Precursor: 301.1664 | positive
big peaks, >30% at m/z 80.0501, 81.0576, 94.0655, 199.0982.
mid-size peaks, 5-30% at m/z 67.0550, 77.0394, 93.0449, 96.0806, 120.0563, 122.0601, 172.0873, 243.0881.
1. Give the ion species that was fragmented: [M+H]+
2. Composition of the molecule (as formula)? C16H20N4O2
3. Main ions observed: 199.0982 C11H11N4+; 94.0655 C6H8N+; 80.0501 C5H6N+
4. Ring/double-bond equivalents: 9
5. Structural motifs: carboxylic acid, pyrazole, pyrimidine
6. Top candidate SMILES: CC(C)c1nc(C=Cc2cnn(C(C)C)c2)ncc1C(=O)O
7. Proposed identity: 4-(propan-2-yl)-2-{2-[1-(propan-2-yl)-1H-pyrazol-4-yl]ethenyl}pyrimidine-5-carboxylic acid
8. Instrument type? Bruker timsTOF Pro 2
9. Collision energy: 60 eV
10. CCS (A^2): 182.6
